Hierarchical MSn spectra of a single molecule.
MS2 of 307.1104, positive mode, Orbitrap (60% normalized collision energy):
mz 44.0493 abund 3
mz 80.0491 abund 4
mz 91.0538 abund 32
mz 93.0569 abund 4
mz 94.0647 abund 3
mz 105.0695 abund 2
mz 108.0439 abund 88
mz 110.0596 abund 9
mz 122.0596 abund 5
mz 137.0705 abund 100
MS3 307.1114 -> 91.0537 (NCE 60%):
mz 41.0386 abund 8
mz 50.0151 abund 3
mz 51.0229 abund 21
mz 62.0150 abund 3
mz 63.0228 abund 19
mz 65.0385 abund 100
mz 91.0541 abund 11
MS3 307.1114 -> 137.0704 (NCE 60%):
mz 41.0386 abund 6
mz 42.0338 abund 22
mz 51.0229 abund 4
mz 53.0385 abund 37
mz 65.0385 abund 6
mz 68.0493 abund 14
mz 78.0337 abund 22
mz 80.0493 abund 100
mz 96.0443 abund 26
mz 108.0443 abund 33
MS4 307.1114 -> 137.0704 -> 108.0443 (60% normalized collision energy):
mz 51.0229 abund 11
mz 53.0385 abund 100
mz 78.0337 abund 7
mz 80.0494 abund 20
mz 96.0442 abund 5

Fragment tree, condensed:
C15H19N2O3S+ -(C8H12N2O3S)-> C7H7+
C15H19N2O3S+ -(C8H10O2S)-> C7H9N2O+ -(CH3N)-> C6H6NO+
Adduct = [M+H]+
Formula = C15H18N2O3S
Name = N-[(2-METHOXYPYRIDIN-3-YL)METHYL]-N-METHYL-1-PHENYLMETHANESULFONAMIDE
Smiles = COc1ncccc1CN(C)S(=O)(=O)Cc1ccccc1
